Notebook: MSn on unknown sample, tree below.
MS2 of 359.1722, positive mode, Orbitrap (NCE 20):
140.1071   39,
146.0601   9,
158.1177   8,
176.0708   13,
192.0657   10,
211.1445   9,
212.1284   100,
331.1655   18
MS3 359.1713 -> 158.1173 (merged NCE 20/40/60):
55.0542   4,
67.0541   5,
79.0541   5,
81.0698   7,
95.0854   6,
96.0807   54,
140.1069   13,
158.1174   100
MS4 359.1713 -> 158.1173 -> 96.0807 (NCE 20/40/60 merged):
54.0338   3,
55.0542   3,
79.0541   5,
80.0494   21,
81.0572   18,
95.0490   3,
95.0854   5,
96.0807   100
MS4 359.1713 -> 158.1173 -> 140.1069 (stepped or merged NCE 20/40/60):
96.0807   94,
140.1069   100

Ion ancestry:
C18H23N4O4+ -(C10H7N3O2)-> C8H16NO2+ -(C2H6O2)-> C6H10N+
C18H23N4O4+ -(C10H7N3O2)-> C8H16NO2+ -(H2O)-> C8H14NO+
Q: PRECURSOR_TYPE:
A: [M+H]+
Q: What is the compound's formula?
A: C18H22N4O4
Q: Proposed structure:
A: O=C(O)CCC1CCCN(C(=O)CCn2nnc3ccccc3c2=O)C1
